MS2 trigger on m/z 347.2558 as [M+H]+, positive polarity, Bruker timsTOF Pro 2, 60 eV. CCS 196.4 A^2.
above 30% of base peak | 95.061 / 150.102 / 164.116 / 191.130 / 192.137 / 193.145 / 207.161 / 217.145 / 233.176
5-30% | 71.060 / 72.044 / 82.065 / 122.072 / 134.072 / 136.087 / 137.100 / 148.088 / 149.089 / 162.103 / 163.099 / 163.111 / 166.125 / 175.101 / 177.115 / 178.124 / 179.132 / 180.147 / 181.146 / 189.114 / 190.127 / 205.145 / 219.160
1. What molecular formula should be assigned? C18H30N6O
2. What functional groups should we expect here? amide; tertiary amine; aniline nitrogen; piperazine; pyrimidine
3. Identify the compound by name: 2-{4-[2-(dimethylamino)-6-(propan-2-yl)pyrimidin-4-yl]piperazin-1-yl}-N-(prop-2-en-1-yl)acetamide
4. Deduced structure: C=CCNC(=O)CN1CCN(c2cc(C(C)C)nc(N(C)C)n2)CC1
